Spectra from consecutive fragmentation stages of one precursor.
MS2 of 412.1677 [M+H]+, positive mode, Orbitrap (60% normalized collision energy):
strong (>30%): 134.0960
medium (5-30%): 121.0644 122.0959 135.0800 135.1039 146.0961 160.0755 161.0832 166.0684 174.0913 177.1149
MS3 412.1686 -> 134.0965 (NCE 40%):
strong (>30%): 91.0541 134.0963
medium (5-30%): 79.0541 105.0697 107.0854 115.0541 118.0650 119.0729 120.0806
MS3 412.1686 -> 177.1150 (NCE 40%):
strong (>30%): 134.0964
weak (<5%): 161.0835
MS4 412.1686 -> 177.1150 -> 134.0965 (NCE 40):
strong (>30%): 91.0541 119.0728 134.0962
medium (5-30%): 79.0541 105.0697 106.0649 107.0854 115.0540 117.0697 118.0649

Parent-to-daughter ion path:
C22H26N3O3S+ -(C13H14N2O3S)-> C9H12N+
C22H26N3O3S+ -(C11H11N2O2S)-> C11H15NO+ -(C2H3O)-> C9H12N+
Molecular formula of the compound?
C22H25N3O3S
Inferred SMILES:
Cc1cccc(C)c1OCc1nnc(SCC(=O)Nc2c(C)cc(C)cc2C)o1
Compound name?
2-({5-[(2,6-dimethylphenoxy)methyl]-1,3,4-oxadiazol-2-yl}sulfanyl)-N-(2,4,6-trimethylphenyl)acetamide
